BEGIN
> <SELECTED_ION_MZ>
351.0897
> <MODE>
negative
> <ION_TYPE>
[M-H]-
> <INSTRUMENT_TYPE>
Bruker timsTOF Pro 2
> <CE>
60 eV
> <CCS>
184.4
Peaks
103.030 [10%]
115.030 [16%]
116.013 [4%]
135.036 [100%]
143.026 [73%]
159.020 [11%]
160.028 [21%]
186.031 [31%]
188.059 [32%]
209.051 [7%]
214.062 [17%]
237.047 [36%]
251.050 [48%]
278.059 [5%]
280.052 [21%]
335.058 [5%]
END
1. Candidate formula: C18H13FN4O3
2. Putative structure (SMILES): CCn1c(=O)[nH]c2cc(-c3nc(-c4ccc(F)cc4)no3)ccc2c1=O
